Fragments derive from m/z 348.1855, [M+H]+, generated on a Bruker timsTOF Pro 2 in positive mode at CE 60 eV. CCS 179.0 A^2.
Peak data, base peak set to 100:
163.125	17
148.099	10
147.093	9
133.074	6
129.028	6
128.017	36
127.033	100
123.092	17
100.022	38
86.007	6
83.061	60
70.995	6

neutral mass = 347.1780
candidate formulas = C17H25N5OS (+0.7 ppm), C18H26N3O2P (+5.6 ppm), C19H23F2N3O (-7.8 ppm), C14H26ClF4N3 (+8.9 ppm); 36 CHNOPSFCl formulas within 10 ppm
formula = C17H25N5OS
smiles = CC(=O)N(C)c1nc(CN2CCCC2c2c(C)nn(C)c2C)cs1
